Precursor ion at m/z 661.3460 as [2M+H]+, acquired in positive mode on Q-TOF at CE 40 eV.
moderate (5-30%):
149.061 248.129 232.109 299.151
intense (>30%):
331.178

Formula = C17H22N4O3
Smiles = COCc1cccc(C(=O)N2CC(OC)CC2c2nncn2C)c1
